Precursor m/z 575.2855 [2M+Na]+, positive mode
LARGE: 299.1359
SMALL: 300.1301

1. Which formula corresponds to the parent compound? C15H20N2O3
2. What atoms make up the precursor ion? C30H40N4NaO6+
3. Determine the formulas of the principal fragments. 299.1359 C15H20N2NaO3+
4. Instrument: Bruker timsTOF Pro 2
5. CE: 40 eV
6. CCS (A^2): 229.6
